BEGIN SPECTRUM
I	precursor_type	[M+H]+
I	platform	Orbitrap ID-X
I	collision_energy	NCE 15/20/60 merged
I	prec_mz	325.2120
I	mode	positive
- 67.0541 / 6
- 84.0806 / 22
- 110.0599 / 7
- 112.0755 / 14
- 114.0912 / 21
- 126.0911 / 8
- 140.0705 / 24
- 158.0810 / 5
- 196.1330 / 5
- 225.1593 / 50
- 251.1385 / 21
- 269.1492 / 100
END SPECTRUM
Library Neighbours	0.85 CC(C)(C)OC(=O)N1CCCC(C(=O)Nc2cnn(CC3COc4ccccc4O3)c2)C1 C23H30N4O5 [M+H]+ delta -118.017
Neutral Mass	324.2049
Formula	C17H28N2O4
Fragments	269.1492 C13H21N2O4+; 251.1385 C13H19N2O3+; 225.1593 C12H21N2O2+; 140.0705 C7H10NO2+; 126.0911 C7H12NO+; 114.0912 C6H12NO+; 112.0755 C6H10NO+; 84.0806 C5H10N+
Neutral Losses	C4H8 (butene) to 269.1492; C5H8O2 (a Boc group, as isobutene + CO2) to 225.1593
Smiles	CC(C)(C)OC(=O)N1CCCC(C(=O)N2CC3COCC3C2)C1
